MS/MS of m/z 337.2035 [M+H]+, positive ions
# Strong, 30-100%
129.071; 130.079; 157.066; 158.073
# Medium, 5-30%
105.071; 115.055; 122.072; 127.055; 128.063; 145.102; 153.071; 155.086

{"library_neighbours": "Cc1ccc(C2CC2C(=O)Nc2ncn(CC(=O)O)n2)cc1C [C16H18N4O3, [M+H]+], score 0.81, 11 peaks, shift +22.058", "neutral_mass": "336.1950", "formula": "C20H24N4O", "fragments": "157.066 C11H9O+; 130.079 C10H10+; 129.071 C10H9+", "groups": "amide; benzene ring; piperazine", "name": "2-{4-[2-(3,4-dimethylphenyl)cyclopropanecarbonyl]piperazin-1-yl}pyrazine", "smiles": "Cc1ccc(C2CC2C(=O)N2CCN(c3cnccn3)CC2)cc1C", "instrument": "Bruker timsTOF Pro 2", "collision_energy": "60 eV", "ccs": "181.0"}
